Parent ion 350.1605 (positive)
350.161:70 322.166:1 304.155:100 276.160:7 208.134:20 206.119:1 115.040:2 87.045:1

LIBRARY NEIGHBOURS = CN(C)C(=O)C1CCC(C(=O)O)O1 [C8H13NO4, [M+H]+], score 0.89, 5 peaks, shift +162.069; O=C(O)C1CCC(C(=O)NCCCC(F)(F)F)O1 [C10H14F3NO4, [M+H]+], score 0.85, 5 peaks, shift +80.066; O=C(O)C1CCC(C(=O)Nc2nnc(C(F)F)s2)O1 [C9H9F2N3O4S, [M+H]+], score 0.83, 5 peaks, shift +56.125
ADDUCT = [M+H]+
CANDIDATE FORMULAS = C10H25ClFN5O5 (+1.1 ppm), C18H23NO6 (+2.0 ppm), C17H24N3O3P (-6.6 ppm), C11H23F4N5OS (-7.8 ppm), C10H26Cl2FN7O (-7.9 ppm); 54 CHNOPSFCl formulas within 10 ppm
FORMULA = C18H23NO6
FRAGMENTS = 304.155 C17H22NO4+, 276.160 C16H22NO3+, 208.134 C12H18NO2+
NAME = rac-(2R,5S)-5-{[(2,3-dihydro-1,4-benzodioxin-2-yl)methyl](propyl)carbamoyl}oxolane-2-carboxylic acid
SMILES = CCCN(CC1COc2ccccc2O1)C(=O)C1CCC(C(=O)O)O1
INSTRUMENT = Bruker timsTOF Pro 2
COLLISION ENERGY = 20 eV
CCS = 176.8
